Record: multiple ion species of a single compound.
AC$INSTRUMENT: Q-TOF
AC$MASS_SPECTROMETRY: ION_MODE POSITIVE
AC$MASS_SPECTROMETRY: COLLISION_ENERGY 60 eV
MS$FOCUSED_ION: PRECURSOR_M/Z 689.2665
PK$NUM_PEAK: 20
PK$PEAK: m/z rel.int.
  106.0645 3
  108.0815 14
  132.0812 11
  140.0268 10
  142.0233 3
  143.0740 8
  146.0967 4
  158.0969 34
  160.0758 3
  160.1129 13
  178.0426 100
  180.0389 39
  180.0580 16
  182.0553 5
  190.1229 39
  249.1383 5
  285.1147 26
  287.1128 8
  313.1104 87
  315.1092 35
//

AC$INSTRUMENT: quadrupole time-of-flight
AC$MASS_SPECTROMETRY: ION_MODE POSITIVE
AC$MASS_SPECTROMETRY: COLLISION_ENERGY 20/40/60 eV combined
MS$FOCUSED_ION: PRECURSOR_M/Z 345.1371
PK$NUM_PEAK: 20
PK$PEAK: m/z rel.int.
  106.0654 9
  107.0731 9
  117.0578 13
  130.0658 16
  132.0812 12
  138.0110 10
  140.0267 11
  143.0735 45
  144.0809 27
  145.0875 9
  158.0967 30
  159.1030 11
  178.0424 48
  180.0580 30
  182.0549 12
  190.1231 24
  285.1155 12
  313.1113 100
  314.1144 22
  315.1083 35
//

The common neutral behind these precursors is 344.1296 from 689.2665 as [2M+H]+, 344.1298 from 345.1371 as [M+H]+.
{"formula": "C19H21ClN2O2", "fragments": "from the [M+H]+ precursor, 313.1113 C18H18ClN2O+, 180.0580 C10H11ClN+, 178.0424 C10H9ClN+, 158.0967 C11H12N+, 143.0735 C10H9N+", "smiles": "COCc1cccc(NC2CCCN(c3ccccc3Cl)C2=O)c1"}
